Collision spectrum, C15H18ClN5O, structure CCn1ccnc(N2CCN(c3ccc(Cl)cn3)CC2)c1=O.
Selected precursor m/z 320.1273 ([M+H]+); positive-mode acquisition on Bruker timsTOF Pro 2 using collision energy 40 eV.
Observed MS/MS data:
Intense: 155.037 / 138.066 / 166.098. Moderate: 111.055 / 181.053 / 111.995. Faint: 119.060 / 139.087.
Ion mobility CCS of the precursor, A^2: 167.8
